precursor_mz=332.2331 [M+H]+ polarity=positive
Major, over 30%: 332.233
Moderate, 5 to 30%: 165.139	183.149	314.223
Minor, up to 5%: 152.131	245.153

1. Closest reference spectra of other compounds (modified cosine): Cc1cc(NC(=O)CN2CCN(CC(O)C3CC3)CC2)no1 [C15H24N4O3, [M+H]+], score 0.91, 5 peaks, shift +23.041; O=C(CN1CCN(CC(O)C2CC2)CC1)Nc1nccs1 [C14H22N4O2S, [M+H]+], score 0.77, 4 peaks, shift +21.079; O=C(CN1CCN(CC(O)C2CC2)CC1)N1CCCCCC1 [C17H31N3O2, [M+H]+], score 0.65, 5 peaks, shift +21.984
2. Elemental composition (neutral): C19H29N3O2
3. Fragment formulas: 314.223 C19H28N3O+; 183.149 C10H19N2O+; 165.139 C10H17N2+; 152.131 C9H16N2+
4. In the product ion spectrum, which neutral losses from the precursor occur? H2O (water) to 314.223
5. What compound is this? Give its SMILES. Cc1ccc(CNC(=O)CN2CCN(CC(O)C3CC3)CC2)cc1
6. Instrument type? Orbitrap ID-X
7. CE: NCE 20
